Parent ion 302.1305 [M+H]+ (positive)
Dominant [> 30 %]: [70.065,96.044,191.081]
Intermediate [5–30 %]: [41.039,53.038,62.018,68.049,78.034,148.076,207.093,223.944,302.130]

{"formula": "C16H16FN3O2", "fragments": "191.081 C10H11N2O2+, 96.044 C5H6NO+, 70.065 C4H8N+", "rdbe": "10", "smiles": "O=C(Nc1ccc(F)cc1)N1CCC(Oc2ccccn2)C1", "instrument": "Orbitrap ID-X, MSn scans merged into one pseudo-MS2", "collision_energy": "stepped or merged NCE 15/20/40/60"}
